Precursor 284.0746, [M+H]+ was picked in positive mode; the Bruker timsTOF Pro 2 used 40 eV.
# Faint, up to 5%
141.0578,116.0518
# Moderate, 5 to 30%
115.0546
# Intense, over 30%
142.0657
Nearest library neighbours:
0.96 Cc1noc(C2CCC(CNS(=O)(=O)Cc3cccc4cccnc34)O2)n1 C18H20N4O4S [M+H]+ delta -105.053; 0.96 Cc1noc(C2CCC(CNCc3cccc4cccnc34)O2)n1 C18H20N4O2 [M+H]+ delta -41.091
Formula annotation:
C16H13NO2S
Functional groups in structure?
sulfone; benzene ring; pyridine
Q: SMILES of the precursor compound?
O=S(=O)(Cc1cccc2cccnc12)c1ccccc1
